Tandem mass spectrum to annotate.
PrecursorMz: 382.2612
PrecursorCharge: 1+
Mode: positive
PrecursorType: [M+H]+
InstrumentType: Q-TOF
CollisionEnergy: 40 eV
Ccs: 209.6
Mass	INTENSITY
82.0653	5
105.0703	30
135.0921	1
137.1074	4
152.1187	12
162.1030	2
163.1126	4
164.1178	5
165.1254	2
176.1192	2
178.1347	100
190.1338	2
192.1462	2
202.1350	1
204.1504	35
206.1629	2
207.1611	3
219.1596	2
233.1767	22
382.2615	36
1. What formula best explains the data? C22H31N5O
2. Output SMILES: Cc1ccc(CNC(=O)CN2CCN(c3cc(C)nc(C(C)C)n3)CC2)cc1
